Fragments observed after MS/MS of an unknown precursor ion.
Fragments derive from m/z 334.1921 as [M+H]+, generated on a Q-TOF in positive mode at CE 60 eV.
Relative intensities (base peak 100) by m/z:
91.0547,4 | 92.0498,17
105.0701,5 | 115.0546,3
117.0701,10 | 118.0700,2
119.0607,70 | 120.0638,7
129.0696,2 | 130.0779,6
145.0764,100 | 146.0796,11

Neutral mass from [M+H]+: 334.1921 - 1.0073 = 333.1848 Da.
Elemental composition C21H23N3O (+2.1 ppm, RDBE 12), picked from 26 formulas within 10 ppm.
Top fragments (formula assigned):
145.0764 C9H9N2+, loss of C12H15NO
130.0779 C10H10+, loss of C11H14N3O
119.0607 C7H7N2+, loss of C14H17NO
117.0701 C9H9+, loss of C12H15N3O
105.0701 C8H9+, loss of C13H15N3O
Bond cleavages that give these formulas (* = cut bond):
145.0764 *Cc1cn2ccc(C)cc2n1
130.0779 *c1ccc2c(c1)CCCC2
119.0607 *c1ccn2cc(*)nc2c1
Compound: Cc1ccn2cc(CNC(=O)Cc3ccc4c(c3)CCCC4)nc2c1; Formula: C21H23N3O
Isomers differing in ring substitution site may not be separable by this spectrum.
